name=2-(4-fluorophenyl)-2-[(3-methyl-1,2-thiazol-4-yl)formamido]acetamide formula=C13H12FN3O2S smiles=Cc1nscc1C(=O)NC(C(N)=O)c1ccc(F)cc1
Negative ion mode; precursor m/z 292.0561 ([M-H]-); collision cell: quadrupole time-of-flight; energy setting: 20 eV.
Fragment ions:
98.0074 = 22
122.0413 = 21
150.0350 = 11
208.0240 = 2
249.0504 = 100
292.0542 = 3
